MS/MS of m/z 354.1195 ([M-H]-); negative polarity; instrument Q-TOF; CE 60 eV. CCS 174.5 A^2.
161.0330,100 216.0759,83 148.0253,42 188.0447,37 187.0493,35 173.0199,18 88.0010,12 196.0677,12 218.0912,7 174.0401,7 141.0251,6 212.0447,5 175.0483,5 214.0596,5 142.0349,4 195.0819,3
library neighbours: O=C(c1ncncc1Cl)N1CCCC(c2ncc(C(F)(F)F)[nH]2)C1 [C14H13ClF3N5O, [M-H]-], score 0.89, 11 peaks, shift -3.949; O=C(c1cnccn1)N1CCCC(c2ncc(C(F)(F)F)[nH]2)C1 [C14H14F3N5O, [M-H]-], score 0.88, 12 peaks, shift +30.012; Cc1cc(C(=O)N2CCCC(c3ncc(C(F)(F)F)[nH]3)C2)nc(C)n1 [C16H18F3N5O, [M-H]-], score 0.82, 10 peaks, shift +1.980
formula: C15H16F3N5O2
fragments: 218.0912 C9H11F3N3-; 216.0759 C9H9F3N3-; 212.0447 C9H5F3N3-; 196.0677 C9H8F2N3-; 188.0447 C7H5F3N3-; 187.0493 C8H6F3N2-; 161.0330 C6H4F3N2-; 141.0251 C6H3F2N2-
smiles: O(C)c1ccc(C(=O)N2CCCC(c3ncc(C(F)(F)F)[nH]3)C2)nn1
